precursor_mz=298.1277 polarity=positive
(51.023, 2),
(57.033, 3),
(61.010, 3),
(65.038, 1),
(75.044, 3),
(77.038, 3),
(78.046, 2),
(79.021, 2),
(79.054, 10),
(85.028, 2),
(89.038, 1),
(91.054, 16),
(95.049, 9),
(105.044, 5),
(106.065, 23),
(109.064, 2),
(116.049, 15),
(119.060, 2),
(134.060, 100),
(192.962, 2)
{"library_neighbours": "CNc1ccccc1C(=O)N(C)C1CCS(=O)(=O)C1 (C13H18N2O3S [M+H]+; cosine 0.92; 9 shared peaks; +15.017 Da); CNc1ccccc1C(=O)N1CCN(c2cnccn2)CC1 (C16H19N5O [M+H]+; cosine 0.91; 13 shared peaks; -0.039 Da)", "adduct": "[M+H]+", "formula": "C14H19NO6", "smiles": "CNc1ccccc1C(=O)OC1OC(C)C(O)C(O)C1O", "instrument": "Orbitrap ID-X", "collision_energy": "NCE 60%"}
